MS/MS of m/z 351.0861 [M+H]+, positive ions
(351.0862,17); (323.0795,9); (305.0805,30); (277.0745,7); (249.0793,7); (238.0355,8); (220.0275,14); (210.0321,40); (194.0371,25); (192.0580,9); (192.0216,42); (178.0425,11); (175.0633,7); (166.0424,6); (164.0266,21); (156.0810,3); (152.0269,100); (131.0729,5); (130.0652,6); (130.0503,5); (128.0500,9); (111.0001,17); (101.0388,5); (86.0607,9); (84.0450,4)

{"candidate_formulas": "C15H21Cl2FN2S (+0.5 ppm), C15H15ClN4O4 (+1.8 ppm), C16H16ClFN4S (+5.7 ppm); 122 CHNOPSFCl formulas within 10 ppm", "formula": "C15H15ClN4O4", "fragments": "305.0805 C14H14ClN4O2+, 220.0275 C10H7ClN3O+, 111.0001 C6H4Cl+, 86.0607 C4H8NO+, 84.0450 C4H6NO+", "smiles": "Cc1c(C(=O)N2CCOCC2C(=O)O)nnn1-c1ccccc1Cl", "instrument": "Bruker timsTOF Pro 2", "collision_energy": "20/40/60 eV combined", "ccs": "175.2"}
